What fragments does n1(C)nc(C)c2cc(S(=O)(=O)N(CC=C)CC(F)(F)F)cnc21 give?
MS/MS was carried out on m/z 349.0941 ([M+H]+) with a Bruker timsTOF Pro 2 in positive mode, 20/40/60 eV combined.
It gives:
147.0794 100 | 349.0949 87 <C13H16F3N4O2S+> | 146.0713 12 <C8H8N3+> | 164.0821 10 | 212.0496 10 <C8H10N3O2S+> | 138.0531 7 <C5H7F3N+> | 119.0605 7 | 136.0872 5 | 163.0744 5 | 78.0340 4 | 239.0600 4 <C9H11N4O2S+> | 132.0565 3
